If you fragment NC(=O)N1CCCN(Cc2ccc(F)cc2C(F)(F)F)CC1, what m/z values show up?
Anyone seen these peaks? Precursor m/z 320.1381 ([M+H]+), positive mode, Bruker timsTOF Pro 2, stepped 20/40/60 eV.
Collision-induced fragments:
strong (>30%): 177.0330 277.1325
medium (5-30%): 99.0925 127.0363
weak (<5%): 220.0745 234.0903 249.1008 275.0800 320.1376
Collision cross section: 161.7
